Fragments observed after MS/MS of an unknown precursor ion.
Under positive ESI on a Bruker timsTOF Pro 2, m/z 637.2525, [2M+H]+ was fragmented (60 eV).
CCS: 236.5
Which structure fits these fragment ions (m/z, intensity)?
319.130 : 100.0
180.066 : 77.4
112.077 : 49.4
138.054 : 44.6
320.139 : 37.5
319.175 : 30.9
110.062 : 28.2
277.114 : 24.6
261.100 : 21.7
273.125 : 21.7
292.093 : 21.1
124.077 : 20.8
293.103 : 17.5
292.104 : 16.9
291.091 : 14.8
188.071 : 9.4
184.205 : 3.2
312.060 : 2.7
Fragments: 319.130 C16H19N2O5+; 273.125 C15H17N2O3+; 188.071 C11H10NO2+; 180.066 C9H10NO3+; 138.054 C7H8NO2+; 124.077 C7H10NO+; 112.077 C6H10NO+
Formula: C16H18N2O5
Rdbe: 9
Smiles: Cc1cc(OCC(=O)O)ccc1NC(=O)Cc1c(C)noc1C
Name: 2-{4-[2-(3,5-dimethyl-1,2-oxazol-4-yl)acetamido]-3-methylphenoxy}acetic acid
